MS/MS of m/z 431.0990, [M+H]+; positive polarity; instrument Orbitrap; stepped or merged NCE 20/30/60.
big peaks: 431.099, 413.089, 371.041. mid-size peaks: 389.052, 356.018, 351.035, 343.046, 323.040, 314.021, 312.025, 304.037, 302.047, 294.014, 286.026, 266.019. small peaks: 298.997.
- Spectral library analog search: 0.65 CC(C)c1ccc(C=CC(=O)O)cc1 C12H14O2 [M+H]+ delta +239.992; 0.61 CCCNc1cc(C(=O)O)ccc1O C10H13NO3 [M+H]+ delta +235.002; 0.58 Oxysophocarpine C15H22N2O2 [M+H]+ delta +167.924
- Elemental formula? C17H17F3N4O4S
- Fragmentation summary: 413.089 C17H16F3N4O3S+; 389.052 C14H12F3N4O4S+
- So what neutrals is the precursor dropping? H2O (water) to 413.089, C3H6 (propene) to 389.052
- Write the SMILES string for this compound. n1(C)c(=O)c2c(C(=O)O)c(Cc3c(C(F)(F)F)n[nH]c3C)sc2n(C(C)C)c1=O
